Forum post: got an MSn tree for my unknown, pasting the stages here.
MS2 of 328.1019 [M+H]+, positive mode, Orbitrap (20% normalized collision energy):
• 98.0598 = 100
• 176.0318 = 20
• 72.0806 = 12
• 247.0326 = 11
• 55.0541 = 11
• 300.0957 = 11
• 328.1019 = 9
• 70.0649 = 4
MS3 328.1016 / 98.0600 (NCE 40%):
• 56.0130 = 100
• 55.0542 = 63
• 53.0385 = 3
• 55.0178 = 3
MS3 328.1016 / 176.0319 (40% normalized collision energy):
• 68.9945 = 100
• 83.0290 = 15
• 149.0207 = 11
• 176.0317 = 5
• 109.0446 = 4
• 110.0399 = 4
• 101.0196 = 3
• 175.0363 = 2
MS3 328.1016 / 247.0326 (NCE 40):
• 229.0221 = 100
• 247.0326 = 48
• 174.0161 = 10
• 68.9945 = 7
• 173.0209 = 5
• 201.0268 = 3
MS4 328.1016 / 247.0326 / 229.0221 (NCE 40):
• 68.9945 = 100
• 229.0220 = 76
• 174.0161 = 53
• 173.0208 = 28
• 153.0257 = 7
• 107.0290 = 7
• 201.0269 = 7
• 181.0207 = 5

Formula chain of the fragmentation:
C13H13F3N5O2+, minus C8H5F3N4O gives C5H8NO+
Which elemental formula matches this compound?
C13H12F3N5O2
Inferred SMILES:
O=C(c1nnn(-c2ccc(OC(F)(F)F)cc2)n1)N1CCCC1
